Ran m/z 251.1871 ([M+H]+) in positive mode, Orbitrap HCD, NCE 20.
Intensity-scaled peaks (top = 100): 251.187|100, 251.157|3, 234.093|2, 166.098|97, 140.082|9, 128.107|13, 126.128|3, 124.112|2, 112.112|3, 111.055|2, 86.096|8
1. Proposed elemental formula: C13H22N4O
2. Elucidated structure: CCN(C(=O)Nc1c(C)nn(CC)c1C)C1CC1
3. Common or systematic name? 3-cyclopropyl-3-ethyl-1-(1-ethyl-3,5-dimethyl-1H-pyrazol-4-yl)urea
